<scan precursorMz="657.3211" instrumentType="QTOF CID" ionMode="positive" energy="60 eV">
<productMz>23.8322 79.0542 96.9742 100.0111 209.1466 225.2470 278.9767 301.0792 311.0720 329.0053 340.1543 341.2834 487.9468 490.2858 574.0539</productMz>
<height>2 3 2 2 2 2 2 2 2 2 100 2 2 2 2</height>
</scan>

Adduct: [2M+Na]+
Formula: C15H27NO4S
Smiles: C1CCCC12C(NS(=O)(=O)C1(COC)CC1)CC2OCC
